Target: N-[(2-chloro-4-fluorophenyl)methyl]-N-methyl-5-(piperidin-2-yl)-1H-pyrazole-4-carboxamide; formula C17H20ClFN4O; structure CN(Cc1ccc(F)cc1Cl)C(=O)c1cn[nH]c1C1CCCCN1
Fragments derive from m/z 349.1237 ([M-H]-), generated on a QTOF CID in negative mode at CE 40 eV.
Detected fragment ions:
n,ProductMz,rel. int.
1,136.055,182
2,192.003,199
3,198.013,892
4,209.029,696
5,215.050,201
6,230.073,993
7,266.051,195
8,349.124,1000
Collision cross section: 184.8
